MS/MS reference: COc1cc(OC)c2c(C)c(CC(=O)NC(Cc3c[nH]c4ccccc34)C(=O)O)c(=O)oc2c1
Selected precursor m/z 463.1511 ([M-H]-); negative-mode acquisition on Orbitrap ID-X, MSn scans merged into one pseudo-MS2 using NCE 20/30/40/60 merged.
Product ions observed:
74.0244;28
82.0295;27
116.0502;91
128.0501;26
142.0656;17
146.0606;100
156.0449;22
159.0921;16
183.0556;22
203.0341;56
203.0817;57
239.0815;28
